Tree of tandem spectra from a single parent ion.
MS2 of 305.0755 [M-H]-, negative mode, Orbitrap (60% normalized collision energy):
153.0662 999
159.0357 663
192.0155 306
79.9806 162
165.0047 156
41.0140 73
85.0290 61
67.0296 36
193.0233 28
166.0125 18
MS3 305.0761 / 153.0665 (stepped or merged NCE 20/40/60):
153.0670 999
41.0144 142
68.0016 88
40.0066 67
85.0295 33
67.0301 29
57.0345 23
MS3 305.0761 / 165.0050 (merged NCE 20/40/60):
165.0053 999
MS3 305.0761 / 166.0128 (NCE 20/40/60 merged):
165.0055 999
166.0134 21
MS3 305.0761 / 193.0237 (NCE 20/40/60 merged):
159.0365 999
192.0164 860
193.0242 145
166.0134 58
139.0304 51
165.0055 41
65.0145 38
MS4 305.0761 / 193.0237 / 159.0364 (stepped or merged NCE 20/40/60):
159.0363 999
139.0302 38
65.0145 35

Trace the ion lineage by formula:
C15H14FN2O2S-, minus C6H8O2 gives C9H6FN2S-, minus H2S gives C9H4FN2-
FORMULA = C15H15FN2O2S
SMILES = n1cc(-c2ccc(F)cc2)sc1NC(=O)C1CCOC1C
